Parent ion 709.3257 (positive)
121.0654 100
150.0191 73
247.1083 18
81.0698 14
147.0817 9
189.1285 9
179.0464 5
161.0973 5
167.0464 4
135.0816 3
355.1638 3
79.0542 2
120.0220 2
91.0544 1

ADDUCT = [2M+H]+
FORMULA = C20H22N2O4
FRAGMENTS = 247.1083 C13H15N2O3+, 150.0191 C7H4NO3+, 121.0654 C8H9O+
SMILES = COc1ccc(C2CCCCCN2C(=O)c2ccc([N+](=O)[O-])cc2)cc1
NAME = 2-(4-methoxyphenyl)-1-(4-nitrobenzoyl)azepane
INSTRUMENT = Bruker timsTOF Pro 2
COLLISION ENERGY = 60 eV
CCS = 263.5
